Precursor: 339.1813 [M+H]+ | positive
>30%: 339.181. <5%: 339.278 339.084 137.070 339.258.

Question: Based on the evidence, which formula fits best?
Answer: C19H22N4O2
Question: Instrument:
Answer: Orbitrap ID-X
Question: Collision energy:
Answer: NCE 20%
